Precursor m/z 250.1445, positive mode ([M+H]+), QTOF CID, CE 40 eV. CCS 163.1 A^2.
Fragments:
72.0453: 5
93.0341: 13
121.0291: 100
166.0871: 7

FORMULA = C14H19NO3
NAME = N,N-dimethyl-4-(oxan-4-yloxy)benzamide
SMILES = CN(C)C(=O)c1ccc(OC2CCOCC2)cc1
